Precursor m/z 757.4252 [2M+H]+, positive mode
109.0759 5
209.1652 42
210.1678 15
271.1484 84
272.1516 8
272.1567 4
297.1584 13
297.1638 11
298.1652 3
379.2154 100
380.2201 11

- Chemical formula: C19H30N4O2S
- Deduced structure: CC(NC(=O)CN1CCS(=O)CC1c1cnn(C)c1)C1CC2CCC1C2
- Instrument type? Bruker timsTOF Pro 2
- CE: 40 eV
- Collision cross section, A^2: 272.7
